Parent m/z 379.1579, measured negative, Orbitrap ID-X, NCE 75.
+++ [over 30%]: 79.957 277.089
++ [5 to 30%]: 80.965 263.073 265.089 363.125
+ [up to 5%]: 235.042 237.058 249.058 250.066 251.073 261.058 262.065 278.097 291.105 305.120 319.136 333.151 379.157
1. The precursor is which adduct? [M-H]-
2. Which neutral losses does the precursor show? C4H8O2 (C4H8O2) to 291.105
3. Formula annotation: C20H28O5S
4. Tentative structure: C1CCC2(C)c3cc(S(=O)(=O)O)c(C(C)C)cc3CCC2C1(C)C(=O)O
5. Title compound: Ecabet
